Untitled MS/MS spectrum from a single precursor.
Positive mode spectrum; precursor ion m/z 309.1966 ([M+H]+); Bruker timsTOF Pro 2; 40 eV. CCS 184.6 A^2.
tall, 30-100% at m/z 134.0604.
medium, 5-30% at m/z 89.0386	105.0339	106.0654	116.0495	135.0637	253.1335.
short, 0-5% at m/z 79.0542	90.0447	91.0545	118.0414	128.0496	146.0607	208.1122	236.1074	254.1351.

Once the [M+H]+ adduct is accounted for, M = 309.1966 - 1.0073 = 308.1893 Da.
10 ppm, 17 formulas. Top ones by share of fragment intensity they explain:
C12H26ClFN6 +0.6 ppm, 73%
C20H24N2O +1.5 ppm, 92%
C17H25FN2O2 -2.2 ppm, 83%
C13H21FN8 +6.5 ppm, 25%
C17H28N2OS -9.4 ppm, 83%
With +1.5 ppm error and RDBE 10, C20H24N2O fits the fragments better than the alternatives.
My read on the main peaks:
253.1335 C16H17N2O+, loss of butene (C4H8)
134.0604 C8H8NO+, loss of C12H17N
106.0654 C7H8N+, loss of C13H17NO
105.0339 C7H5O+, loss of C13H20N2; benzoyl
89.0386 C7H5+, loss of C13H20N2O
Match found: C20H24N2O / CC(C)(C)c1ccc2c(c1)CCN2C(=O)c1ccc(CN)cc1
